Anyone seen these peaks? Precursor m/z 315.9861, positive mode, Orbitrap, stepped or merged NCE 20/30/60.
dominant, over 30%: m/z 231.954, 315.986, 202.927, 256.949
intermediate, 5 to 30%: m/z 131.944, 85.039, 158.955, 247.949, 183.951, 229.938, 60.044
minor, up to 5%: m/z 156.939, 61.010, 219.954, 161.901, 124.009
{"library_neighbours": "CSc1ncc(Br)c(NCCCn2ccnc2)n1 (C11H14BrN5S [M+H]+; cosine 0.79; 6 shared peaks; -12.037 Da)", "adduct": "[M+H]+", "formula": "C9H10BrN5OS", "smiles": "c1(C)nnc(CNc2nc(SC)ncc2Br)o1"}
